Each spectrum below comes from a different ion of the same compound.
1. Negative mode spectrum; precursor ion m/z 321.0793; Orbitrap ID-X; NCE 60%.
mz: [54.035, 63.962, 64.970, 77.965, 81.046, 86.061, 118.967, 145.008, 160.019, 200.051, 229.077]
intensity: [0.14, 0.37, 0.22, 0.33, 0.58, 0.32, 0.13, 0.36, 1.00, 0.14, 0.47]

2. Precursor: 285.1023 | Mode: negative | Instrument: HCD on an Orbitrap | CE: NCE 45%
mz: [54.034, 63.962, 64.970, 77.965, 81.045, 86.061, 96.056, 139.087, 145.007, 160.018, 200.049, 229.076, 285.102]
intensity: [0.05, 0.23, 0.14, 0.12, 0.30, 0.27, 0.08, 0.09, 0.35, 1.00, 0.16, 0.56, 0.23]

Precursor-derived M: 286.1099 from 321.0793 as [M+Cl]-; 286.1096 from 285.1023 as [M-H]-.
Formula: C11H18N4O3S. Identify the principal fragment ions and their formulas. from the [M-H]- precursor, 229.076 C8H13N4O2S-; 160.018 C4H6N3O2S-; 145.007 C4H5N2O2S-; 86.061 C4H8NO-; 81.045 C4H5N2-. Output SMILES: CCC(=O)N1CCC(NS(=O)(=O)c2ccnn2C)C1.
